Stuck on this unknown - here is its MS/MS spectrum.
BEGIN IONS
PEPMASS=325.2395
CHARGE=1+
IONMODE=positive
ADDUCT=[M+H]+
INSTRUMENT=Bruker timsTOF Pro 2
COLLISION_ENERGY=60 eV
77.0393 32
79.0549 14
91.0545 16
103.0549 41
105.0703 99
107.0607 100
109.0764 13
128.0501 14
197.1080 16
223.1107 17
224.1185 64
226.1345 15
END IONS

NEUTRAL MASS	324.2314
PRECURSOR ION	C20H29N4+
FRAGMENTS	224.1185 C14H14N3+, 107.0607 C6H7N2+, 105.0703 C8H9+
DIAGNOSTIC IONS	91.0545 = benzyl/tropylium, 77.0393 = phenyl
FORMULA	C20H28N4
RDBE	9
GROUPS	tertiary amine; aniline nitrogen; benzene ring; pyrimidine
NAME	N-({2-[(azepan-1-yl)methyl]phenyl}methyl)-4,6-dimethylpyrimidin-2-amine
SMILES	Cc1cc(C)nc(NCc2ccccc2CN2CCCCCC2)n1
